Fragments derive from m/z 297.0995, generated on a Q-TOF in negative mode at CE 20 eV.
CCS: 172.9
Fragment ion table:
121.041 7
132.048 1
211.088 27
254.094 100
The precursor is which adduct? [M-H]-
Losses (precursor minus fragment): CHNO (isocyanic acid) to 254.094
Write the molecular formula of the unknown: C15H14N4O3
Write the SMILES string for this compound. NC(=O)c1cccc(C(=O)NC(C(N)=O)c2ccccc2)n1
What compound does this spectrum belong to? N2-[carbamoyl(phenyl)methyl]pyridine-2,6-dicarboxamide
